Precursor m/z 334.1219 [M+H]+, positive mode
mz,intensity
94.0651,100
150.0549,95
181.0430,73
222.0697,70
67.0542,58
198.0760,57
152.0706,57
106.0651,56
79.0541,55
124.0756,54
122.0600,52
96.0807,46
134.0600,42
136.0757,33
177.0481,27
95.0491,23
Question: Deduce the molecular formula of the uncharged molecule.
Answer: C16H19N3O3S
Question: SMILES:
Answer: C1CC(c2nc(C(=O)Nc3nc4c(s3)CCCC4)co2)CCO1
Question: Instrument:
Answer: Orbitrap ID-X
Question: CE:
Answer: 60% (normalized)
